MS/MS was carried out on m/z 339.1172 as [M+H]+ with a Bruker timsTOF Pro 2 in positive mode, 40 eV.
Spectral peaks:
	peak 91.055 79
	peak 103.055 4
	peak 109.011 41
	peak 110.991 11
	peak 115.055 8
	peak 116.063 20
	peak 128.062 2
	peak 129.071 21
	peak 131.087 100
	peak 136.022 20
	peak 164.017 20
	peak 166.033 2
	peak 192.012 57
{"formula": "C19H18N2O2S", "name": "N-[(2-phenylcyclopropyl)methyl]-2-[2-(thiophen-2-yl)-1,3-oxazol-4-yl]acetamide", "smiles": "O=C(Cc1coc(-c2cccs2)n1)NCC1CC1c1ccccc1"}
